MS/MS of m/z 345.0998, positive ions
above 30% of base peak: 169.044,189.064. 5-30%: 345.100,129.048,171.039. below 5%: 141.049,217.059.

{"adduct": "[M+H]+", "candidate_formulas": "C14H15F3N4OS (+1.9 ppm), C11H19F2N2O6P (-6.8 ppm), C16H14ClFN6 (-7.9 ppm), C19H15ClF2N2 (+9.7 ppm); 92 CHNOPSFCl formulas within 10 ppm", "formula": "C14H15F3N4OS", "fragments": "189.064 C8H8F3N2+; 169.044 C7H9N2OS+; 129.048 C5H9N2S+", "smiles": "Cc1csc(N(C)C(=O)Cn2nc(C(F)(F)F)c3c2CCC3)n1", "instrument": "Bruker timsTOF Pro 2", "collision_energy": "20 eV", "ccs": "169.8"}
